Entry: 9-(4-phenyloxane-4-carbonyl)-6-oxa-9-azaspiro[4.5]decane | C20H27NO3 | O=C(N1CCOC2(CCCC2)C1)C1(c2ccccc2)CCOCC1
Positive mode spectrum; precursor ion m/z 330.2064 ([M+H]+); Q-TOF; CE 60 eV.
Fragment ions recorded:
77.0390|0.109 "C6H5+";79.0547|0.094 "C6H7+";81.0702|0.066 "C6H9+";83.0509|0.024 "C5H7O+";91.0548|1.000 "C7H7+";103.0550|0.488 "C8H7+";105.0703|0.357 "C8H9+";115.0547|0.174 "C9H7+";116.0626|0.103 "C9H8+";117.0704|0.233 "C9H9+";
127.0553|0.063 "C10H7+";128.0633|0.297 "C10H8+";131.0865|0.452 "C10H11+";143.0866|0.070 "C11H11+"
Ion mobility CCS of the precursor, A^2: 173.5
